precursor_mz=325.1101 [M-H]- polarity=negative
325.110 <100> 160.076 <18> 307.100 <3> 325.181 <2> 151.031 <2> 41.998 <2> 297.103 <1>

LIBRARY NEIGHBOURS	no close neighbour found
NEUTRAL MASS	326.1186
FORMULA	C19H19ClN2O
SMILES	CCC(=NNC(=O)C1CC1c1ccccc1)c1cccc(Cl)c1
INSTRUMENT	Orbitrap ID-X
COLLISION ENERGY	20% (normalized)
